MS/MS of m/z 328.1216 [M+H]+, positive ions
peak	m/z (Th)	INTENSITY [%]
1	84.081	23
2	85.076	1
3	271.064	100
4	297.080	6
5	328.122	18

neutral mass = 327.1138
candidate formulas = C18H18ClN3O (+1.5 ppm), C8H16ClF2N9O (+2.7 ppm), C16H14FN5O2 (+3.6 ppm); 24 CHNOPSFCl formulas within 5 ppm
formula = C18H18ClN3O
precursor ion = C18H19ClN3O+
class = Dibenzoxazepines
groups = tertiary amine, benzene ring, piperazine, aryl chloride
smiles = CN1CCN(C2=Nc3ccccc3Oc3ccc(Cl)cc32)CC1
name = loxapine
instrument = Orbitrap ID-X
collision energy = 30% (normalized)
